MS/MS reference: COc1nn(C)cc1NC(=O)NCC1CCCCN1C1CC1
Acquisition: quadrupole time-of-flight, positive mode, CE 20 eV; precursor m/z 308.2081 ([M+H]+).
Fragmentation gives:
98.097	6
128.083	3
138.128	15
155.155	64
181.135	17
308.209	100
Ion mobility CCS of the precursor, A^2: 174.5
